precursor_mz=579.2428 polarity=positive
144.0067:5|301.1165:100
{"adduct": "[2M+Na]+", "formula": "C14H18N2O4", "fragments": "301.1165 C14H18N2NaO4+, 144.0067 C6H3NNaO2+", "rdbe": "7", "groups": "ester, amide, pyridine, piperidine", "smiles": "CCOC(=O)C1CCCN(C(=O)c2cccnc2O)C1", "instrument": "Bruker timsTOF Pro 2", "collision_energy": "40 eV", "ccs": "227.4"}
